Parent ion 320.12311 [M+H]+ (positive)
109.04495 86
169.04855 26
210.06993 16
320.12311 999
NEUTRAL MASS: 319.1155
FORMULA: C16H18FN3OS
PRECURSOR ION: C16H19FN3OS+
FRAGMENTS: 109.04495 C7H6F+
SMILES: C1CSCCN1c1nc(C)cc(=O)n1Cc1cccc(F)c1
INSTRUMENT: Orbitrap ID-X
COLLISION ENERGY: NCE 15
